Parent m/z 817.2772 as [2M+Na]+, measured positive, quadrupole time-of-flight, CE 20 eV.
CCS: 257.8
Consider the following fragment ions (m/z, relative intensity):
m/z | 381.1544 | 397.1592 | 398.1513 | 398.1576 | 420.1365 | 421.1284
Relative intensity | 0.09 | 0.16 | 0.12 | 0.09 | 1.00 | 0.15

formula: C21H23N3O3S
